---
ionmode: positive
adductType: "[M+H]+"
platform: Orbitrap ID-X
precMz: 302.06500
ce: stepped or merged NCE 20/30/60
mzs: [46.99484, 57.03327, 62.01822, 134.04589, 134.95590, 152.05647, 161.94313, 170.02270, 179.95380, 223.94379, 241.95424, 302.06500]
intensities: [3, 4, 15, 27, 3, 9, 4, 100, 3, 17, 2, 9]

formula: C10H12ClN5O4
class: Nucleosides, nucleotides, and analogues > Purine nucleosides
smiles: Nc1nc(Cl)nc2c1ncn2C1OC(CO)C(O)C1O
name: 2-Chloroadenosine
reported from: Ophiocordyceps sinensis
